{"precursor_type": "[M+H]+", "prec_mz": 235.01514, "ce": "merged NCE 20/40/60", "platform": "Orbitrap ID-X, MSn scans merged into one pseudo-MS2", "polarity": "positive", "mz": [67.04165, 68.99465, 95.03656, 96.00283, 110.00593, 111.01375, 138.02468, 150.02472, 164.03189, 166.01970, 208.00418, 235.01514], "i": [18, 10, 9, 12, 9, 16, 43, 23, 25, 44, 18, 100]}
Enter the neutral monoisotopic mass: 234.0075
Candidate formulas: C10H3FN2O4 (+0.8 ppm), C8H5F3N2OS (+1.7 ppm), C5H4ClFN6O2 (+4.4 ppm); 13 CHNOPSFCl formulas within 5 ppm
Provide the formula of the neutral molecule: C8H5F3N2OS
Into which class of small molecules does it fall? Organoheterocyclic compounds > Benzothiazoles
Does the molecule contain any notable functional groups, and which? benzene ring, thiazole, trifluoromethyl
Candidate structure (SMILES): Nc1nc2ccc(OC(F)(F)F)cc2s1
Name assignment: riluzole
